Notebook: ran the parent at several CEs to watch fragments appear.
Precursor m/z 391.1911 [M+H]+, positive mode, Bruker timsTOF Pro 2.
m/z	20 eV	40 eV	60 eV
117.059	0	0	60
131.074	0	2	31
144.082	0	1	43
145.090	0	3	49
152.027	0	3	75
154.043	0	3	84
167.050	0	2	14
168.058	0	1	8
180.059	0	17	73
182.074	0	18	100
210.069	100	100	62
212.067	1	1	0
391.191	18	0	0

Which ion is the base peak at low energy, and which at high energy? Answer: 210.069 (C11H13ClNO+) and 182.074 (C10H13ClN+), respectively.
Top-ranked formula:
C20H27ClN4O2
Proposed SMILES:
OC1CC(Cn2cccn2)CC1NCc1c(Cl)cccc1N1CCOCC1
